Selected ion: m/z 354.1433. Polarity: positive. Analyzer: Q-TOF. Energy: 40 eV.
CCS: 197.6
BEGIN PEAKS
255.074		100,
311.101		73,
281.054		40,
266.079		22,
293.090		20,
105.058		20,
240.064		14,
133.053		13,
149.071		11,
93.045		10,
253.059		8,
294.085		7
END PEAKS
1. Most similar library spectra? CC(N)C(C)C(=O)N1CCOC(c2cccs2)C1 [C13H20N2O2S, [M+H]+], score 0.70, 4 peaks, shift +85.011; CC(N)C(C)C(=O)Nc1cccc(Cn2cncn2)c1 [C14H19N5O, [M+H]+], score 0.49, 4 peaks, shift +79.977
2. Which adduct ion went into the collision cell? [M+H]+
3. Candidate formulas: C9H20ClF4N7O (+1.8 ppm), C17H18F3N3O2 (+2.6 ppm), C19H19N3O4 (-4.3 ppm), C9H23ClF3N7S (-4.5 ppm); 66 CHNOPSFCl formulas within 10 ppm
4. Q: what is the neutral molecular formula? C17H18F3N3O2
5. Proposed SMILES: CC(N)C(C)C(=O)Nc1ccc(Oc2ccc(C(F)(F)F)cc2)nc1
